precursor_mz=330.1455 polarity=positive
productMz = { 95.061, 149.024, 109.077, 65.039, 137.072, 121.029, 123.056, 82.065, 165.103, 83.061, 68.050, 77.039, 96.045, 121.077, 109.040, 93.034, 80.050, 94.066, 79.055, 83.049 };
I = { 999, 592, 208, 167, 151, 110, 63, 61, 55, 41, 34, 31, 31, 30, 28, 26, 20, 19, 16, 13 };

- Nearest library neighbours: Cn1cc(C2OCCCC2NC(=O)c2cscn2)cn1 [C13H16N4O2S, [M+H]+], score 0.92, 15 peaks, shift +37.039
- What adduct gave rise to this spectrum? [M+H]+
- Calc. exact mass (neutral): 329.1376
- Which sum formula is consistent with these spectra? C17H19N3O4
- Substructures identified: amide, benzene ring, pyrazole
- Annotated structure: Cn1cc(C2OCCCC2NC(=O)c2cccc3c2OCO3)cn1
- Instrument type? Bruker timsTOF Pro 2
- Collision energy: 60 eV
- CCS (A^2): 178.3
